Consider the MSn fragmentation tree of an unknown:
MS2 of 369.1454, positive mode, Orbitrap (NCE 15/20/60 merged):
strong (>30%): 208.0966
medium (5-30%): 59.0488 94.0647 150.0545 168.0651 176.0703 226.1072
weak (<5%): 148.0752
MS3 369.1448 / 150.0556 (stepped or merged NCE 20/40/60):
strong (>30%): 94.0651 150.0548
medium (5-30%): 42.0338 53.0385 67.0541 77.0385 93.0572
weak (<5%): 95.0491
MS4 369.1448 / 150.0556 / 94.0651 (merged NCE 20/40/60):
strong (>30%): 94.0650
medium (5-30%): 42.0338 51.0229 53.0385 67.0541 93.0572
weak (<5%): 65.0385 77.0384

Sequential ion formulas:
C20H21N2O5+, minus C12H13NO3 gives C8H8NO2+, minus C2O2 gives C6H8N+
Question: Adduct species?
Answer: [M+H]+
Question: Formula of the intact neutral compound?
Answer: C20H20N2O5
Question: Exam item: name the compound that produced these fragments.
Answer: 1-(2-methoxyethyl)-4,6-dimethyl-2-oxo-N-(4-oxo-4H-chromen-6-yl)-1,2-dihydro-3-pyridinecarboxamide
Question: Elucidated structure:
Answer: COCCn1c(C)cc(C)c(C(=O)Nc2ccc3occc(=O)c3c2)c1=O
